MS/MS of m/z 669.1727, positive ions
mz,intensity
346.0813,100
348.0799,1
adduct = [2M+Na]+
neutral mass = 323.0915
formula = C12H16F3N3O2S
instrument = Bruker timsTOF Pro 2
collision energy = 20/40/60 eV combined
ccs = 230.4
